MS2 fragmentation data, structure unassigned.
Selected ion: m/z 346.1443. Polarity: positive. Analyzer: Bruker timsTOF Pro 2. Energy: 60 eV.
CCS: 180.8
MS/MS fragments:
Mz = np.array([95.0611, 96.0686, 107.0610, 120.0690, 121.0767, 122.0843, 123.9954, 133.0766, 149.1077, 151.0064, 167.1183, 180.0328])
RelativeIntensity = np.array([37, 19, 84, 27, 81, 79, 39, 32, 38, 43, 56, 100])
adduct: [M+H]+
formula: C17H20ClN5O
smiles: Cc1nc(NCC2CCCOC2c2nccn2C)c(Cl)cc1C#N
name: 5-chloro-2-methyl-6-({[(2R,3S)-2-(1-methyl-1H-imidazol-2-yl)oxan-3-yl]methyl}amino)pyridine-3-carbonitrile
